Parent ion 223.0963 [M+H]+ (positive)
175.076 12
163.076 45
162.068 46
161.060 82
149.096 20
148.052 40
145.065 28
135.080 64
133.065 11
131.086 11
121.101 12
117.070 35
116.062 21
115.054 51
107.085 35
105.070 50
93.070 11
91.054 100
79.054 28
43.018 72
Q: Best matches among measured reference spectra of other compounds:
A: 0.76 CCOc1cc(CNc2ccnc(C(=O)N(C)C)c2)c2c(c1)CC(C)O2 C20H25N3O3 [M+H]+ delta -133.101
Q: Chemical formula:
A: C12H14O4
Q: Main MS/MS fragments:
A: 163.076 C10H11O2+; 162.068 C10H10O2+; 161.060 C10H9O2+; 135.080 C9H11O+; 115.054 C9H7+; 105.070 C8H9+; 91.054 C7H7+; 43.018 C2H3O+
Q: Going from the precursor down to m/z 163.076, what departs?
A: C2H4O2
Q: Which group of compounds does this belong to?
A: Organoheterocyclic compounds > Azaphilones
Q: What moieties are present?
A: ketone, alcohol
Q: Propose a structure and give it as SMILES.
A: CC1=CC2=C(C)C(=O)C(C)(O)C(O)C2=CO1
Q: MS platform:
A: Orbitrap ID-X
Q: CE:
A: NCE 60
